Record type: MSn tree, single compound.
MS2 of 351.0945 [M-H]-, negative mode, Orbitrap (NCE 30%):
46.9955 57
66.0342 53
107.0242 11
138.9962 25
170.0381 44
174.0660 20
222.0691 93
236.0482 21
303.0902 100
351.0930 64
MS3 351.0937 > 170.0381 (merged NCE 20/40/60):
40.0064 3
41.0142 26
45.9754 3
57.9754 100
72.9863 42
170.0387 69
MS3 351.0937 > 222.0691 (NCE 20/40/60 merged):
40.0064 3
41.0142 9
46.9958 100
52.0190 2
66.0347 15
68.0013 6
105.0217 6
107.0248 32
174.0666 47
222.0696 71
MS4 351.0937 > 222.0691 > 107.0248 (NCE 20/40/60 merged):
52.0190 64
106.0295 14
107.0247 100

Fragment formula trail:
C15H19N4O2S2- -(C9H11NOS)-> C6H8N3OS-
- Elemental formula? C15H20N4O2S2
- Report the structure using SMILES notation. CSCCC(C(=O)Nc1nnc(C2CCCO2)s1)n1cccc1
